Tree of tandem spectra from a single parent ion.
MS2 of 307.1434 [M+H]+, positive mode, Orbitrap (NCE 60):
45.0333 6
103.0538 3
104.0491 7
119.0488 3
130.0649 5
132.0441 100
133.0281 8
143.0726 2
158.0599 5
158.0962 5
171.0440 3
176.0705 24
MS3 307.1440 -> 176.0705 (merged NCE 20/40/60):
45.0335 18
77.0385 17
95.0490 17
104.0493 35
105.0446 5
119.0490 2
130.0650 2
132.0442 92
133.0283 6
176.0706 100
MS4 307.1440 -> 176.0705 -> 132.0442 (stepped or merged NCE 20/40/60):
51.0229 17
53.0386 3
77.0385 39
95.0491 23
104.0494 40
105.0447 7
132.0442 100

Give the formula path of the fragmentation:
C19H19N2O2+ -(C9H9N)-> C10H10NO2+ -(C2H4O)-> C8H6NO+
Formula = C19H18N2O2
Smiles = c1ccc2c(c1)C(c1cn(C)c3ccccc13)N(CCO)C2=O
